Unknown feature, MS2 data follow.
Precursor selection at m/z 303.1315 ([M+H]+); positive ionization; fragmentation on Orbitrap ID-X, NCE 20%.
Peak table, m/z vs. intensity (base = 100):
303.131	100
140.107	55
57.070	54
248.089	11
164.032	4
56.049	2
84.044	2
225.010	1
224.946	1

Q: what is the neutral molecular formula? C14H17F3N2O2
SMILES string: CC(C)(C)C(=O)N1CC(Oc2ccnc(C(F)(F)F)c2)C1
